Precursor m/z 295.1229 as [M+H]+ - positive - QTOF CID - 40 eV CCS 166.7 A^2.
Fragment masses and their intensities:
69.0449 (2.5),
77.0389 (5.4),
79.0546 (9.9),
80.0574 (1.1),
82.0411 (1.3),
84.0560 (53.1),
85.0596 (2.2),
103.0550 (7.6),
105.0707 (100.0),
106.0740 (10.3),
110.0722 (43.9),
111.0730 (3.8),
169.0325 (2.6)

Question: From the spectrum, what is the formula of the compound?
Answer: C13H18N4O2S
Question: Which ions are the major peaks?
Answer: 110.0722 C5H8N3+, 105.0707 C8H9+, 103.0550 C8H7+, 84.0560 C3H6N3+, 77.0389 C6H5+
Question: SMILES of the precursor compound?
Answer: Cc1ccc(C)c(S(=O)(=O)NC(C)c2nncn2C)c1
